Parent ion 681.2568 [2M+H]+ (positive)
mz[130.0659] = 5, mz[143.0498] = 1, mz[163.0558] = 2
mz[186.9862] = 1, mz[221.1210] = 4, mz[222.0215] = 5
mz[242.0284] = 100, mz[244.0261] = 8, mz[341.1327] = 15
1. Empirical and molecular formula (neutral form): C16H21FN2O3S
2. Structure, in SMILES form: C=C(C)CN(CC)C(=O)c1ccc(F)c(S(=O)(=O)NC2CC2)c1
3. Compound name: 3-(cyclopropylsulfamoyl)-N-ethyl-4-fluoro-N-(2-methylprop-2-en-1-yl)benzamide
4. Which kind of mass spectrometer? Bruker timsTOF Pro 2
5. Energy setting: 60 eV
6. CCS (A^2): 247.6
